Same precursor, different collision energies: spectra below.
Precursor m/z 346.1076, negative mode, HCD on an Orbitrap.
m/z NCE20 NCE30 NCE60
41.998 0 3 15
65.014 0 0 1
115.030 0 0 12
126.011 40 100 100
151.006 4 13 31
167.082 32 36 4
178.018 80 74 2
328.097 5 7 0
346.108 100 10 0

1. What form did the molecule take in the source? [M-H]-
2. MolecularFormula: C16H18ClN5O2
3. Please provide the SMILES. NC(=O)C1(NC(=O)c2cnn(-c3ccc(Cl)cc3)n2)CCCCC1
